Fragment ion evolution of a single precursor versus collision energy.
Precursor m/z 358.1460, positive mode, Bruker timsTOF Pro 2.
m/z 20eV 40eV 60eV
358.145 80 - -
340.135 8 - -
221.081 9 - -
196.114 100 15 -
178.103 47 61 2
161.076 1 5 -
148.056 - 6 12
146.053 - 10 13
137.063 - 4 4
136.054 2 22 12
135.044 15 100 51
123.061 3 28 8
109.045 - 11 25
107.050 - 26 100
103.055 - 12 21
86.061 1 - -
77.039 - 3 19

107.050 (C7H7O+) becomes the base peak at high energy, while 196.114 (C11H15FNO+) holds that role at low energy.
Q: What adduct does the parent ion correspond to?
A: [M+H]+
Q: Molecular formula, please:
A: C20H20FNO4
Q: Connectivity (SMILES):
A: c1cc(C(=O)O)ccc1CC(=O)N1CC(C)OC(c2ccc(F)cc2)C1
